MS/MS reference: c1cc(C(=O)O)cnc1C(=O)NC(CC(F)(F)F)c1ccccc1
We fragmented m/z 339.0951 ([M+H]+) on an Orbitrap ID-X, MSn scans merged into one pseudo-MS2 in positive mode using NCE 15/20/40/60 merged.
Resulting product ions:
Strong (above 30% of base peak)	109.045,140.034,167.045,173.057
Medium (5-30%)	51.023,57.013,75.023,78.034,83.029,112.039,123.024,221.108
Weak (below 5%)	63.023,66.034,95.013,104.062,113.040,123.035,133.045
